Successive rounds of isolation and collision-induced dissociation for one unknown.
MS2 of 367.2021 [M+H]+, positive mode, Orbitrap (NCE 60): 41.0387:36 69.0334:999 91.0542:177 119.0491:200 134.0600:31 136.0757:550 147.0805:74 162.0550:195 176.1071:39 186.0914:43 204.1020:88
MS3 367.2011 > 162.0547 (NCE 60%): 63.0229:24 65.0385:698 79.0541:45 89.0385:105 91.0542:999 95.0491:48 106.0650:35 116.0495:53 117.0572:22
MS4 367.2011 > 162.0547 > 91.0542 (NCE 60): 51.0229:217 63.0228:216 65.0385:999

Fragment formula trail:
C22H27N2O3+ -(C13H19NO)-> C9H8NO2+ -(C2HNO2)-> C7H7+
{"formula": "C22H26N2O3", "smiles": "c12cc(CCNC(C)c3ccc4c(c3)OC(CC)C(=O)N4)ccc1OCC2"}
